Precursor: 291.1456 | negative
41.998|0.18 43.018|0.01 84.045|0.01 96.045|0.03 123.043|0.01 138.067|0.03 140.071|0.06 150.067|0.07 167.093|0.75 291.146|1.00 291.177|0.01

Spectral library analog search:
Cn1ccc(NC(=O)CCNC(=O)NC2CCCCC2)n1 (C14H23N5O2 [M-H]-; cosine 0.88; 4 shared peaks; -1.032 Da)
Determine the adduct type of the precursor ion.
[M-H]-
Give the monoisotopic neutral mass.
292.1535
Give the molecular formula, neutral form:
C14H20N4O3
What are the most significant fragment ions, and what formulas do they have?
167.093 C7H11N4O-, 150.067 C7H8N3O-, 140.071 C7H10NO2-, 138.067 C6H8N3O-, 41.998 CNO-
Compound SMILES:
C1CC(c2n[nH]c(=O)[nH]2)CCN1C(=O)C1CC2CCC1O2
Instrument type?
Orbitrap ID-X
CE:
NCE 20/30/45/60 merged
